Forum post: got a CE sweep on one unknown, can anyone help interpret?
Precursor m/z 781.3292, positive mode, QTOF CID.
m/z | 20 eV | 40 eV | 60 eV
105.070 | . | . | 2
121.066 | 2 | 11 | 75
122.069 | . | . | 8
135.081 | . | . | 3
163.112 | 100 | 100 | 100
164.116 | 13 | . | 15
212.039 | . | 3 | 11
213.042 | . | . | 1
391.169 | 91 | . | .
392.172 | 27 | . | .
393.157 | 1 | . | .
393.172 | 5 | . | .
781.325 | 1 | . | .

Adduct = [2M+H]+
Fragments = 212.039 C9H10NO3S+, 163.112 C11H15O+, 121.066 C8H9O+
Formula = C20H26N2O4S
Smiles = CCCOc1ccc(CNC(=O)c2cc(S(=O)(=O)NC)ccc2C)c(C)c1
